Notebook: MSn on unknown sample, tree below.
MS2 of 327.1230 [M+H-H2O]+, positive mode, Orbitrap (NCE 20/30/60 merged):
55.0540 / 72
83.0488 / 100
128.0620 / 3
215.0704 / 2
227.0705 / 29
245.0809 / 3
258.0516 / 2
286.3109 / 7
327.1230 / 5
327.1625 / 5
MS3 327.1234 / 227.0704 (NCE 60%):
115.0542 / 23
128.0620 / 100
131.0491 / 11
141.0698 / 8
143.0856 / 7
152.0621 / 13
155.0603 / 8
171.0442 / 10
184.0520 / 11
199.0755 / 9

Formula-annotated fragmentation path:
C19H19O5+, minus C5H8O2 gives C14H11O3+
{"formula": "C19H20O6", "name": "Qianhucoumarin A", "smiles": "CC=C(C)C(=O)OC1c2c(ccc3ccc(=O)oc23)OC(C)(C)C1O"}
